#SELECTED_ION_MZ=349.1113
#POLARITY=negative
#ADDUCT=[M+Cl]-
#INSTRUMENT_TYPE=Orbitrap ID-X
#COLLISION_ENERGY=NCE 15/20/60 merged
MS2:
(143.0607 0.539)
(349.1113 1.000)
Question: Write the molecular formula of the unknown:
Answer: C18H19FN2O2
Question: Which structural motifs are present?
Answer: amide; benzene ring; pyridine; aryl fluoride
Question: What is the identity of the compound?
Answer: 2-(cyclopentyloxy)-N-(4-fluorobenzyl)isonicotinamide
Question: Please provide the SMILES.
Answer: O=C(NCc1ccc(F)cc1)c1ccnc(OC2CCCC2)c1
